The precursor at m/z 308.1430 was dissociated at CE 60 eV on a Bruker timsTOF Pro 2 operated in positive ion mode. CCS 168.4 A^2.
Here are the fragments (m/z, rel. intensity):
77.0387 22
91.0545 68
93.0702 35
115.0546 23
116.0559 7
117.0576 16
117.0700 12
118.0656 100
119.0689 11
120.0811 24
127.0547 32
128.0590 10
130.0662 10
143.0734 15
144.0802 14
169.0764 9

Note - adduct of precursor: [M+H]+
Elemental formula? C15H21N3O2S
Major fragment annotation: 118.0656 C8H8N+, 93.0702 C7H9+, 91.0545 C7H7+
Any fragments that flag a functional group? 91.0545 = benzyl/tropylium; 77.0387 = phenyl
Can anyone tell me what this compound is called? N-({2-[(1H-pyrazol-1-yl)methyl]phenyl}methyl)butane-1-sulfonamide
SMILES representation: CCCCS(=O)(=O)NCc1ccccc1Cn1cccn1
